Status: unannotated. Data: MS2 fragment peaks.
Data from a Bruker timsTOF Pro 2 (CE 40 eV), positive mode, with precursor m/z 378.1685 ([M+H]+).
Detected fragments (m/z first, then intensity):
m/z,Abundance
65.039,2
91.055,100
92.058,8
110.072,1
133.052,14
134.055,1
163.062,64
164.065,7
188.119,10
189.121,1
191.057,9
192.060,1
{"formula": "C19H19N7O2", "name": "N-(1-benzyl-3-methyl-1H-pyrazol-5-yl)-2-{1-methyl-4-oxo-1H,4H,5H-pyrazolo[3,4-d]pyrimidin-5-yl}acetamide", "smiles": "Cc1cc(NC(=O)Cn2cnc3c(cnn3C)c2=O)n(Cc2ccccc2)n1"}
